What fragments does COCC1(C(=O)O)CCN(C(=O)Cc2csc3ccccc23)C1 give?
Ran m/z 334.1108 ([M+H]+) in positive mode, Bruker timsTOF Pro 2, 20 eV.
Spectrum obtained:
110.0609 11 C6H8NO+
114.0922 4 C6H12NO+
142.0871 10 C7H12NO2+
147.0272 14 C9H7S+
160.0975 79 C7H14NO3+
256.0794 6 C15H14NOS+
288.1053 5 C16H18NO2S+
334.1110 100 C17H20NO4S+
CCS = 178.3
